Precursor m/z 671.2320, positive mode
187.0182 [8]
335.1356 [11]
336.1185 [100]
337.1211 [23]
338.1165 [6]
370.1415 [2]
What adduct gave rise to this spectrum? [2M+H]+
Formula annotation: C13H19F2N3O3S
Instrument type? Bruker timsTOF Pro 2
Energy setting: 40 eV
Collision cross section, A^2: 254.5
